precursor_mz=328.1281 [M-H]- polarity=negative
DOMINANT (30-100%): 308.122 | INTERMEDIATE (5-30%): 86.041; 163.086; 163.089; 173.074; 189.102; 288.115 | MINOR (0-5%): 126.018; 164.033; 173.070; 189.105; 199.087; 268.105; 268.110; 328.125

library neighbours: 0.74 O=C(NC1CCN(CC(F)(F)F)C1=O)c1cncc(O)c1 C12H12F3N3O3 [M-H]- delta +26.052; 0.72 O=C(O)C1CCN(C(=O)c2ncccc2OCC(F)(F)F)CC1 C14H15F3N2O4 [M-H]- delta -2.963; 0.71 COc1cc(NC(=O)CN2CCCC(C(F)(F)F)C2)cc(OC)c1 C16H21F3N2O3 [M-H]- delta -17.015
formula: C15H18F3N3O2
fragments: 308.122 C15H16F2N3O2-, 189.102 C11H13N2O-, 163.086 C9H11N2O-
neutral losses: FH (hydrogen fluoride) to 308.122
rdbe: 7
smiles: CNC(=O)c1cc(C)ccc1NC1CCN(CC(F)(F)F)C1=O
instrument: Bruker timsTOF Pro 2
collision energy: 20 eV
ccs: 174.5
